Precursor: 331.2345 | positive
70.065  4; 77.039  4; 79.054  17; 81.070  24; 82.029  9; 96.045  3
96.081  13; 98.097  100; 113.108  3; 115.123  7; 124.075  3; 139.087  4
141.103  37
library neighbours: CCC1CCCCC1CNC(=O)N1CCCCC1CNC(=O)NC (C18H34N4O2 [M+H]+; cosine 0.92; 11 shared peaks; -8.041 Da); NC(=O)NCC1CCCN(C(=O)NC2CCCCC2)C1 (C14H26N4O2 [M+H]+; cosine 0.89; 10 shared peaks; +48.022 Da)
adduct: [M+H]+
formula: C15H30N4O4
fragments: 141.103 C7H13N2O+; 98.097 C6H12N+; 81.070 C6H9+
smiles: CNC(=O)NCC1CCCCN1C(=O)NC(CCOC)COC
instrument: Bruker timsTOF Pro 2
collision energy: 60 eV
ccs: 176.2
